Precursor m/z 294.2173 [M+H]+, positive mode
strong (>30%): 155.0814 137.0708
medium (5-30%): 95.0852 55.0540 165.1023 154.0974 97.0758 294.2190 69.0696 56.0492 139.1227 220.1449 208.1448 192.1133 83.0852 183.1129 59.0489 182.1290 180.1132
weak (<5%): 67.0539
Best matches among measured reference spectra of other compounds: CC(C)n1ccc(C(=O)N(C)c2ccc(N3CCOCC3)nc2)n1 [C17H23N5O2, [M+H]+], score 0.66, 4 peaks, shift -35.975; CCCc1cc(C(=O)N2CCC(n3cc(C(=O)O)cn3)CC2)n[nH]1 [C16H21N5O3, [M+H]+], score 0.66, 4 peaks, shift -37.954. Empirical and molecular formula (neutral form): C16H27N3O2. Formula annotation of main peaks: 165.1023 C9H13N2O+, 154.0974 C7H12N3O+, 137.0708 C7H9N2O+, 97.0758 C5H9N2+, 95.0852 C7H11+, 69.0696 C5H9+, 56.0492 C3H6N+, 55.0540 C4H7+. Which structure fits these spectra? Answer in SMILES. CCn1nc(C(C)C)cc1C(=O)NC1CCOC(C)(C)C1. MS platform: Orbitrap ID-X. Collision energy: 45% (normalized).
